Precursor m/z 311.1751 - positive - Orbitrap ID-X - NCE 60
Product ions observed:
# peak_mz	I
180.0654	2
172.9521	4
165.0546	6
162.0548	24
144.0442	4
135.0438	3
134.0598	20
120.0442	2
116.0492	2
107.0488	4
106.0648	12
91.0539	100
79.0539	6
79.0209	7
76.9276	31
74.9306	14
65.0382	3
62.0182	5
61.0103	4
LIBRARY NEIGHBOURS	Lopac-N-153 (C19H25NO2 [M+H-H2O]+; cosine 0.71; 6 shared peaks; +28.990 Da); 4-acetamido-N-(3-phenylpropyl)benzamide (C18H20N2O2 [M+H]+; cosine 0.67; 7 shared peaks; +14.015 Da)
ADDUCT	[M+H-H2O]+
FORMULA	C19H24N2O3
PRECURSOR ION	C19H23N2O2+
CLASS	Benzenoids > Benzene and substituted derivatives > Benzoic acids and derivatives
GROUPS	amide; phenol; alcohol; secondary amine; benzene ring
SMILES	c1cccc(CCC(C)NCC(O)c2ccc(O)c(C(N)=O)c2)c1
NAME	labetalol
